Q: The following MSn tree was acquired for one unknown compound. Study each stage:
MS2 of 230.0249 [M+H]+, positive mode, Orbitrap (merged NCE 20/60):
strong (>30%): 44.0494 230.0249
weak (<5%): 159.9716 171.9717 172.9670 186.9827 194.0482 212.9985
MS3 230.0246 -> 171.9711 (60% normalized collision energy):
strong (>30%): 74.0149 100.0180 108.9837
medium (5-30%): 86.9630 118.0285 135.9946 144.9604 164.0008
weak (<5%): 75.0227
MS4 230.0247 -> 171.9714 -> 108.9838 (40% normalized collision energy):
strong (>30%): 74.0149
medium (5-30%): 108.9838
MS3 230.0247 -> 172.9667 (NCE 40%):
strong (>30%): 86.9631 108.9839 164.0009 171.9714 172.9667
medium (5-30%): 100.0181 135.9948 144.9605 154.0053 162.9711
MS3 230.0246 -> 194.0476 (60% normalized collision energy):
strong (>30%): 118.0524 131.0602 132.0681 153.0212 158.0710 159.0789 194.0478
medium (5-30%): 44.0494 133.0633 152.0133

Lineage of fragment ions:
C9H10Cl2N3+ -(C2H6N2)-> C7H4Cl2N+ -(CH2ClN)-> C6H2Cl+
C9H10Cl2N3+ -(C3H7N)-> C6H3Cl2N2+
C9H10Cl2N3+ -(ClH)-> C9H9ClN3+
Q: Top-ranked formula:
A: C9H9Cl2N3
Q: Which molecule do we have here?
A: clonidine
Q: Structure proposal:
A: Clc1cccc(Cl)c1NC1=NCCN1
